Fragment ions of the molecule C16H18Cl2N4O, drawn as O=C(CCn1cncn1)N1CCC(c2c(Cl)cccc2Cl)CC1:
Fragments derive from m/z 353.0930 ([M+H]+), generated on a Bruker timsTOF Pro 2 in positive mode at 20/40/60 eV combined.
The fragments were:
142.0779, 9 (C11H10+)
143.0857, 18 (C11H11+)
150.0233, 5 (C9H7Cl+)
158.9766, 34 (C7H5Cl2+)
163.0311, 5 (C10H8Cl+)
177.0469, 11 (C11H10Cl+)
178.0546, 20 (C11H11Cl+)
184.9923, 8 (C9H7Cl2+)
213.0235, 16 (C11H11Cl2+)
284.0610, 100 (C14H16Cl2NO+)
353.0935, 31 (C16H19Cl2N4O+)
CCS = 184.8
